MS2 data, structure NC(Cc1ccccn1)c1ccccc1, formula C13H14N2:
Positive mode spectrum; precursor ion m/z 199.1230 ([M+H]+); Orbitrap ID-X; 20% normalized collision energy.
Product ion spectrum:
Strong, >30%: 94.065 [C6H8N+] / 182.097 [C13H12N+]
Medium, 5-30%: 106.065 [C7H8N+]
